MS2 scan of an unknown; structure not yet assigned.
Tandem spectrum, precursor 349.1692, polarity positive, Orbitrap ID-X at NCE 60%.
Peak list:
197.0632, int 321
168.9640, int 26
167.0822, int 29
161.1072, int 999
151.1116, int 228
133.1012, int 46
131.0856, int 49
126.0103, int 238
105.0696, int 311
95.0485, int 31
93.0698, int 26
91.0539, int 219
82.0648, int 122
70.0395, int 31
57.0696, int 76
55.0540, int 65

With [M+H]+ as the ion type, we get M = 349.1692 - 1.0073 = 348.1619.
Mass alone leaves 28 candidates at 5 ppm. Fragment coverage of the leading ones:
C17H24N4O2S -0.2 ppm, 98%
C15H26FN2O4P +1.4 ppm, 97%
C14H25FN4O3S -3.5 ppm, 99%
C12H19F3N8O -4.2 ppm, 98%
Tie-break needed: C17H24N4O2S = C14H25FN4O3S on fragment coverage. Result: C17H24N4O2S (-0.2 ppm, RDBE 8).
The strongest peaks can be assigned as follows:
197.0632 C10H13O2S+, loss of C7H12N4
131.0856 C10H11+, loss of C7H14N4O2S
82.0648 C5H8N+, loss of C12H17N3O2S
57.0696 C4H9+, loss of C13H16N4O2S; butyl cation
55.0540 C4H7+, loss of C13H18N4O2S
For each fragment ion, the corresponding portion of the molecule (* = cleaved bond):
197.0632 *S(=O)(=O)c1ccc(C(C)(C)C)cc1
131.0856 *c1ccc(C(C)(C)C)cc1
82.0648 *C1CCN(*)CC1
57.0696 *C(C)(C)C
The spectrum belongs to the C17H24N4O2S compound c1cnn(C2CCN(S(=O)(=O)c3ccc(C(C)(C)C)cc3)CC2)n1.
